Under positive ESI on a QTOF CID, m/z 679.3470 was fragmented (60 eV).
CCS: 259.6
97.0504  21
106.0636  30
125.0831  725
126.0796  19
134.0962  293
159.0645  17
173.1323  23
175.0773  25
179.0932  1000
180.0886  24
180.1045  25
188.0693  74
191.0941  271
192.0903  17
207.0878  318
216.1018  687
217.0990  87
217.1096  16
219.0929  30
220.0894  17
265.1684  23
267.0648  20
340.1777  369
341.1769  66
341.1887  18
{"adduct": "[2M+H]+", "formula": "C18H21N5O2", "precursor_ion": "C36H43N10O4+", "fragments": "340.1777 C18H22N5O2+, 216.1018 C13H14NO2+, 207.0878 C9H11N4O2+, 179.0932 C8H11N4O+, 125.0831 C5H9N4+", "smiles": "CCc1cccc(N2CC(C(=O)N3CCCn4ncnc43)CC2=O)c1"}
